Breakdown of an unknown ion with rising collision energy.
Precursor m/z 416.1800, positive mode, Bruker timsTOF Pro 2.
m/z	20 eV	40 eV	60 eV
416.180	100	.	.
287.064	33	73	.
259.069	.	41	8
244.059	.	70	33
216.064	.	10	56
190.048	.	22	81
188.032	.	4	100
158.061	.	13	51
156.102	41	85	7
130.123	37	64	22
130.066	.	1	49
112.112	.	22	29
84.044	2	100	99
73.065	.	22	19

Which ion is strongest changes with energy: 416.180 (C19H25F3N3O4+) at the low end, 188.032 (C8H5F3NO+) at the high end.
1. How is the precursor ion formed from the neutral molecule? [M+H]+
2. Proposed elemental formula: C19H24F3N3O4
3. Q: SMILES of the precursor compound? CCC1CN(C(=O)NC2CCN(c3cccc(OC(F)(F)F)c3)C2=O)CC(C)O1
